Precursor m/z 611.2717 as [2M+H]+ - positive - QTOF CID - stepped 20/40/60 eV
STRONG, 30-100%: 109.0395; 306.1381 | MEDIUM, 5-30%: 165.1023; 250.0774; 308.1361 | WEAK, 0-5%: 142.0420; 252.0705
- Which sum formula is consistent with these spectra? C14H19N5OS
- Present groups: amide; pyrazole
- What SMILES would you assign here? Cc1c(C(=O)Nc2nnc(C3CC3)s2)cnn1C(C)(C)C
